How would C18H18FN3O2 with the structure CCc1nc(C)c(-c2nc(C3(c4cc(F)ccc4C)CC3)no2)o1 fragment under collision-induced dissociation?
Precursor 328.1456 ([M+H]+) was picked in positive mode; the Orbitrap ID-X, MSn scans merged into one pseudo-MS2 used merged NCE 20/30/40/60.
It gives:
m/z 42.034 (22) 82.065 (34) 91.029 (15) 97.052 (18) 109.044 (17) 110.060 (42) 112.076 (62) 118.040 (18) 138.055 (47) 146.035 (100) 180.077 (49) 328.143 (25).
